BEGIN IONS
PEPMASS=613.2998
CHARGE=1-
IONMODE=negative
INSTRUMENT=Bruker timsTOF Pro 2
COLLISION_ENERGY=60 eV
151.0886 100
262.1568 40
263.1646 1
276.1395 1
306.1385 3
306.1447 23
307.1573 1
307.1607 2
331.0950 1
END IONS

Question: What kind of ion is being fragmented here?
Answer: [2M-H]-
Question: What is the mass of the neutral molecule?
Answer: 307.1532
Question: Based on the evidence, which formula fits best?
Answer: C15H21N3O4
Question: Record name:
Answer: 1-(1-butyl-6-oxo-1,6-dihydropyridazine-3-carbonyl)-3-methylpyrrolidine-3-carboxylic acid
Question: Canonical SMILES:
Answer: CCCCn1nc(C(=O)N2CCC(C)(C(=O)O)C2)ccc1=O
